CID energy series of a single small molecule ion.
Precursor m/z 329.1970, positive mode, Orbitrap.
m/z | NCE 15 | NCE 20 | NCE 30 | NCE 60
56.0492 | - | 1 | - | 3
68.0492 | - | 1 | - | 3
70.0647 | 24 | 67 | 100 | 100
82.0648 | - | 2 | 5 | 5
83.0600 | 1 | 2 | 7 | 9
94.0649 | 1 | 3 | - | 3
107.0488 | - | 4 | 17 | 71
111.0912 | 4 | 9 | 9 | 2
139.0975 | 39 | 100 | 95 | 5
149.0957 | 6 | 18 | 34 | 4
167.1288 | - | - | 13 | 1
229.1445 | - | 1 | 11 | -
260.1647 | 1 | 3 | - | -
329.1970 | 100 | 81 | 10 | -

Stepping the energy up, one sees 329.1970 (C18H25N4O2+) lose its lead to 70.0647 (C4H8N+).
Q: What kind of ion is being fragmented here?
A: [M+H]+
Q: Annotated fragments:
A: 229.1445 C13H17N4+; 167.1288 C8H15N4+; 149.0957 C10H13O+; 139.0975 C6H11N4+; 107.0488 C7H7O+; 70.0647 C4H8N+
Q: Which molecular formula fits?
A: C18H24N4O2
Q: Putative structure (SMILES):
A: CCCOc1ccc(CCC(=O)N2CCC(n3ccnn3)C2)cc1
